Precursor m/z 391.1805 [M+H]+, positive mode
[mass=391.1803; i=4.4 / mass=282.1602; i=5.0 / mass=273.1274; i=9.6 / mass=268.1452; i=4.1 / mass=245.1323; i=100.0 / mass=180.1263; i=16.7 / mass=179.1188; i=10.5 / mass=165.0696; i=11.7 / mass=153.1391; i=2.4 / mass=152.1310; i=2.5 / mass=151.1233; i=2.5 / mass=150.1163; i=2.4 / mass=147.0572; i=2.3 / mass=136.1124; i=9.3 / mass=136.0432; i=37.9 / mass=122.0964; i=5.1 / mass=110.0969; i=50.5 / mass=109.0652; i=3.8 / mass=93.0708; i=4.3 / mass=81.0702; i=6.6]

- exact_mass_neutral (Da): 390.1726
- Deduce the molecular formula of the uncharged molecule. C19H26N4O3S
- Annotation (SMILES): CCS(=O)(=O)NCCN1CC2CCCC2(c2nc(-c3ccccc3)no2)C1
- Instrument: Bruker timsTOF Pro 2
- CE: 40 eV
- Collision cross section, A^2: 189.1
